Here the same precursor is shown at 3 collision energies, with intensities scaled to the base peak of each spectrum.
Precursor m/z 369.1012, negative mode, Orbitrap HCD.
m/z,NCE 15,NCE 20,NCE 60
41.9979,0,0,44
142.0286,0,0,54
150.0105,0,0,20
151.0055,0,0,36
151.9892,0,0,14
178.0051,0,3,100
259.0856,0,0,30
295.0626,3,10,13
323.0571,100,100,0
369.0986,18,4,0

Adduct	[M-H]-
Fragments	41.9979 CNO-
Formula	C20H19ClN2O3
Smiles	C(C)OC(=O)c1c(NCc2ccc(C)cc2)c2ccc(Cl)cc2[nH]c1=O
Name	ETHYL 7-CHLORO-4-{[(4-METHYLPHENYL)METHYL]AMINO}-2-OXO-1,2-DIHYDROQUINOLINE-3-CARBOXYLATE
